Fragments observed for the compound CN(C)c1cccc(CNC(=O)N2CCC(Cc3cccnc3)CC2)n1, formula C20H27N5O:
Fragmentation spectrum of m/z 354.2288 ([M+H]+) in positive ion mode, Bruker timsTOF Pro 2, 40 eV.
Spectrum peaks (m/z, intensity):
+++ > 30 %:
178.098, 135.092
++ 5–30 %:
203.118, 106.066, 94.066
+ ≤ 5 %:
177.139, 160.112, 134.097, 95.073, 92.050
Ion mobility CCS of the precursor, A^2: 182.4
